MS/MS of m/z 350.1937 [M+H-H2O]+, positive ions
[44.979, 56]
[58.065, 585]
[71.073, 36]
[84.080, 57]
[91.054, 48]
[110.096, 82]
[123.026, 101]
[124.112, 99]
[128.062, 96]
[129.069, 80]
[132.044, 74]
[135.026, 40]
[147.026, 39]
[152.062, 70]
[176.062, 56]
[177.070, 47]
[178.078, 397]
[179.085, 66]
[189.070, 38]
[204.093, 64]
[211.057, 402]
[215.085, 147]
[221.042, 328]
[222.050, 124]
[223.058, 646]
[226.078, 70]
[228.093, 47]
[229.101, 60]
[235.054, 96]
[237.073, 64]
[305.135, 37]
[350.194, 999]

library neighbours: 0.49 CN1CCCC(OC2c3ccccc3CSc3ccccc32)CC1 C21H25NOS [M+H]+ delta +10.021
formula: C23H29NOS
fragments: 223.058 C15H11S+; 222.050 C15H10S+; 221.042 C15H9S+; 215.085 C17H11+; 211.057 C14H11S+; 178.078 C14H10+; 123.026 C7H7S+; 58.065 C3H8N+
smiles: c12ccccc1SCc1ccccc1C2(O)C1CCCCC1CN(C)C
instrument: Orbitrap ID-X, MSn scans merged into one pseudo-MS2
collision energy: stepped or merged NCE 20/40/45/60
